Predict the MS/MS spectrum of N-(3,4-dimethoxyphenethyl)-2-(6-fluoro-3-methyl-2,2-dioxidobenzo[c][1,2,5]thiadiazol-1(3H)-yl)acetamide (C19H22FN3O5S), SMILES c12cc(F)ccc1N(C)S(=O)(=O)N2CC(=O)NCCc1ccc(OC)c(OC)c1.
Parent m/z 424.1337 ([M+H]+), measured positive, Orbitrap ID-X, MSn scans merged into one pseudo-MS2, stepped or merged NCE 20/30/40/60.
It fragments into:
strong (>30%): 83.029 110.040 151.067 165.091
medium (5-30%): 57.013 77.038 79.054 91.054 136.043 150.067
weak (<5%): 103.054 105.070 107.049 121.065 134.073 135.044
